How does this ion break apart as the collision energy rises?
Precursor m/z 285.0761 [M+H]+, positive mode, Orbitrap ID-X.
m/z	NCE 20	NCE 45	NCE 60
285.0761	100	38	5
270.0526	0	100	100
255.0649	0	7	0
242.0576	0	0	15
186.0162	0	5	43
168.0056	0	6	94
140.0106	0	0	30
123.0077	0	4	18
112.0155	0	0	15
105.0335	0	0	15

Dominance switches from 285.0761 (C16H13O5+) to 270.0526 (C15H10O5+) across the collision energy range.
Major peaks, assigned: 270.0526 C15H10O5+; 242.0576 C14H10O4+. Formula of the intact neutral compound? C16H12O5. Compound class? Flavonoids / O-methylated flavonoids. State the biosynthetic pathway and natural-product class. Shikimates and Phenylpropanoids; Flavonoids. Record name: Negletein. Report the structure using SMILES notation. COc1cc2oc(-c3ccccc3)cc(=O)c2c(O)c1O. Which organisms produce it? Desmos cochinchinensis, Desmos dumosus, Desmos chinensis.
